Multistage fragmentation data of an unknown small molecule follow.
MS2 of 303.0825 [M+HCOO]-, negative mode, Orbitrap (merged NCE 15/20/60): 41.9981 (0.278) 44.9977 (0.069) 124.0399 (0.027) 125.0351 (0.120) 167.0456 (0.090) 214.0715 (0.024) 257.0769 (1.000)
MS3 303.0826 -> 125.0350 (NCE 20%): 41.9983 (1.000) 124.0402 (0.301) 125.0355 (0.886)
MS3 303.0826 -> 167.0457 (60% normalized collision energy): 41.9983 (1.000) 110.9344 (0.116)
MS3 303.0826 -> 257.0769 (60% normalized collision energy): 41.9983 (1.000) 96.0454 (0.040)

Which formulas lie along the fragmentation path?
C11H15N2O8- -(C6H10O6)-> C5H5N2O2-
C11H15N2O8- -(C4H8O5)-> C7H7N2O3-
C11H15N2O8- -(CH2O2)-> C10H13N2O6-
formula: C10H14N2O6
class: Nucleosides, nucleotides, and analogues > Pyrimidine nucleosides
np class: Carbohydrates; Nucleosides; Pyrimidine nucleos(t)ides
smiles: Cc1cn(C2OC(CO)C(O)C2O)c(=O)[nH]c1=O
name: 5-Methyluridine
reported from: Ctenodiscus crispatus
